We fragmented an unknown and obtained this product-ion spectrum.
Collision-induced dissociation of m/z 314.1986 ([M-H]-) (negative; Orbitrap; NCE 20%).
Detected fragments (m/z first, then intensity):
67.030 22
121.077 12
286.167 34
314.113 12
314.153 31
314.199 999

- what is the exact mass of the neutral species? 315.2059
- Assign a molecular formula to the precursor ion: C17H24N5O-
- Write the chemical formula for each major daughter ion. 286.167 C15H20N5O-
- Fragment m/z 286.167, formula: C15H20N5O-
- Neutral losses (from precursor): C2H4 (ethylene) to 286.167
- Candidate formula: C17H25N5O
- How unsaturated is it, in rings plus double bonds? 8
- Can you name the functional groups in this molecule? alcohol; secondary amine; pyrazole
- Any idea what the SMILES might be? C(C1CC(O)C(NCc2cc(C3CCC3)[nH]n2)C1)n1cccn1
- Record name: rac-(1R,2R)-2-{[(5-cyclobutyl-1H-pyrazol-3-yl)methyl]amino}-4-[(1H-pyrazol-1-yl)methyl]cyclopentan-1-ol
